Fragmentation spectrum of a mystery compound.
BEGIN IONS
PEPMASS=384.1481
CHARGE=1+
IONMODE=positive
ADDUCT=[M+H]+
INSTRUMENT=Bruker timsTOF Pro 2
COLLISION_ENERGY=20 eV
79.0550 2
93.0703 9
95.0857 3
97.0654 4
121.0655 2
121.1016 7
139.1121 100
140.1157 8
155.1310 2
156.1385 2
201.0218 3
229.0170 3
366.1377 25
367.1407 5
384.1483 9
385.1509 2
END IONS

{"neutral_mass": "383.1403", "precursor_ion": "C18H26NO6S+", "fragments": "366.1377 C18H24NO5S+, 139.1121 C9H15O+, 93.0703 C7H9+", "neutral_losses": "H2O (water) to 366.1377", "formula": "C18H25NO6S", "rdbe": "7", "groups": "carboxylic acid, methoxy, sulfonamide, benzene ring", "smiles": "C(=O)(O)Cc1cc(OC)ccc1S(=O)(=O)NC1C2CCCOC2C1(C)C", "name": "2-[2-({8,8-dimethyl-2-oxabicyclo[4.2.0]octan-7-yl}sulfamoyl)-5-methoxyphenyl]acetic acid"}
